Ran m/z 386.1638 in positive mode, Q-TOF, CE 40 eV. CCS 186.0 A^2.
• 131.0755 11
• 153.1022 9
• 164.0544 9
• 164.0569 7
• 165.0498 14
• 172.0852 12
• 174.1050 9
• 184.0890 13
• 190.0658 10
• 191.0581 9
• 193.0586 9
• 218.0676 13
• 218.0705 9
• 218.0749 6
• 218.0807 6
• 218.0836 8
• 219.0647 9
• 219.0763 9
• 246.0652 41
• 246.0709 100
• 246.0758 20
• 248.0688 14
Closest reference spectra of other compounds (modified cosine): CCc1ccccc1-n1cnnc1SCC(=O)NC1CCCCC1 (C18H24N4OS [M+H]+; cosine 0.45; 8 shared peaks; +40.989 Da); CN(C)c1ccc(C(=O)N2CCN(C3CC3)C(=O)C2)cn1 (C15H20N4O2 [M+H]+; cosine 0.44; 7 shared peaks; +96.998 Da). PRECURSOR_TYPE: [M+H-NH3]+. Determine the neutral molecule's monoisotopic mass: 402.1838. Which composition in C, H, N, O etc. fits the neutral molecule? C19H26N6O2S. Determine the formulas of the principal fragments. 246.0709 C12H12N3OS+; 184.0890 C8H14N3S+; 165.0498 C8H9N2S+. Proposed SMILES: c1ccc(-n2cnnc2SCC(=O)N2CCCC(CNC(N)=O)C2)c(CC)c1.
